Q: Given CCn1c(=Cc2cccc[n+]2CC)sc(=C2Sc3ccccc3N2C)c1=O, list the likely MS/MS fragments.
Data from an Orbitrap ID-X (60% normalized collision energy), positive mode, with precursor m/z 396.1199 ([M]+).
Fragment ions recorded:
{93.057,193 (C6H7N+) / 106.065,78 (C7H8N+) / 108.081,25 (C7H10N+) / 110.060,34 / 118.065,24 / 119.060,296 / 120.081,52 / 130.065,22 / 146.084,196 / 147.092,999 / 152.053,33 / 159.092,26 / 174.115,25 / 175.123,994 / 190.032,27 / 191.994,46 / 193.002,179 / 194.009,23}
